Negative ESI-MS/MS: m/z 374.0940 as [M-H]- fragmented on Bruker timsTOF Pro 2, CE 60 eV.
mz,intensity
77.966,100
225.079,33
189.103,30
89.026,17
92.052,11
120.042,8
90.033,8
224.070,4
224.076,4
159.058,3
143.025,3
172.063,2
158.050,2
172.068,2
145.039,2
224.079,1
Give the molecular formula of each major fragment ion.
225.079 C11H14ClN2O-; 189.103 C11H13N2O-; 77.966 NO2S-
What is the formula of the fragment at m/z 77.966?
NO2S-
Neutral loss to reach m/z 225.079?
C4H7NO3S
Neutral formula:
C15H22ClN3O4S
Which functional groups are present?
amide, methoxy, aniline nitrogen, sulfonamide, benzene ring, aryl chloride
Structural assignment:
CCN(CC)C(=O)c1ccc(NS(=O)(=O)N2CC(OC)C2)cc1Cl
Q: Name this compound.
2-chloro-N,N-diethyl-4-{[(3-methoxyazetidin-1-yl)sulfonyl]amino}benzamide
